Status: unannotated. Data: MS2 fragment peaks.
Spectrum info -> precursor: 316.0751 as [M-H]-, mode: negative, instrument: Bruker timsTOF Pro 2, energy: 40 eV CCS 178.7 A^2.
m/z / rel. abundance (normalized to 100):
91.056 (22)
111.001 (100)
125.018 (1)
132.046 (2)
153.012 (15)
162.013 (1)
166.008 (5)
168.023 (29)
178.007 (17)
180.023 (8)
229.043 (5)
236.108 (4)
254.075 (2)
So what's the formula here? C17H16ClNO3. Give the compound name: 2-[1-(4-chlorophenyl)-N-(2-phenylethyl)formamido]acetic acid. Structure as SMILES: O=C(O)CN(CCc1ccccc1)C(=O)c1ccc(Cl)cc1.
